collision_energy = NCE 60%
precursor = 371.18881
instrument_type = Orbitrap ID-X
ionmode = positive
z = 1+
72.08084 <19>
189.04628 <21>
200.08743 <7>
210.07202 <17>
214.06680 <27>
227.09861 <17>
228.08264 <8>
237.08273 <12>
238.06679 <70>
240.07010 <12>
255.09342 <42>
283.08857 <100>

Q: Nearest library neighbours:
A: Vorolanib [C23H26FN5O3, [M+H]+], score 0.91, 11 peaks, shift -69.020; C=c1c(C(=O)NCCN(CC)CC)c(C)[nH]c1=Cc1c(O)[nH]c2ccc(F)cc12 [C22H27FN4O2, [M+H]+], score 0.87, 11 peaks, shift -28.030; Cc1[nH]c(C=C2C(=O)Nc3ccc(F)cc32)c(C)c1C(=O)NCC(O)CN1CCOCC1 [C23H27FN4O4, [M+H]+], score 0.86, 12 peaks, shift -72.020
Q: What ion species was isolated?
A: [M+H]+
Q: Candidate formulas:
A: C20H23FN4O2 (+2.8 ppm), C13H31N4O4PS (+3.2 ppm), C21H32Cl2O (-4.0 ppm); 32 CHNOPSFCl formulas within 5 ppm
Q: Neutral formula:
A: C20H23FN4O2
Q: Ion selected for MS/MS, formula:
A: C20H24FN4O2+
Q: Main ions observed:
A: 283.08857 C16H12FN2O2+, 255.09342 C15H12FN2O+, 238.06679 C15H9FNO+, 227.09861 C14H12FN2+, 72.08084 C4H10N+
Q: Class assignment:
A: Organoheterocyclic compounds > Indoles and derivatives > Indolines
Q: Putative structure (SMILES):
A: CCNCCNC(=O)c1c(C)[nH]c(C=C2C(=O)Nc3ccc(F)cc32)c1C
Q: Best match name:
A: N-Desethyl Sunitinib
